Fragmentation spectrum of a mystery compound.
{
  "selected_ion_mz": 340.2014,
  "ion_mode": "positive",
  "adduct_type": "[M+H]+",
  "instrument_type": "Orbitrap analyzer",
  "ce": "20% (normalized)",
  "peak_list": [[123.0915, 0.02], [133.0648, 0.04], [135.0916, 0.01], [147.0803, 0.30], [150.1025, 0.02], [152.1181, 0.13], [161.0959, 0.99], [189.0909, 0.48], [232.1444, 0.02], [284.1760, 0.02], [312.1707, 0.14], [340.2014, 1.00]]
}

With [M+H]+ as the ion type, we get M = 340.2014 - 1.0073 = 339.1941.
Elemental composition C20H25N3O2 (-1.6 ppm, RDBE 10), picked from 14 formulas within 5 ppm.
Major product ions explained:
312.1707 C18H22N3O2+, loss of ethylene (C2H4)
189.0909 C12H13O2+, loss of C8H13N3
161.0959 C11H13O+, loss of C9H13N3O
152.1181 C8H14N3+, loss of C12H12O2
147.0803 C10H11O+, loss of C10H15N3O
Formula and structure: C20H25N3O2; c1nn(C)cc1C1CCN(C(=O)C2(c3ccc(OC)cc3)CCC2)C1
The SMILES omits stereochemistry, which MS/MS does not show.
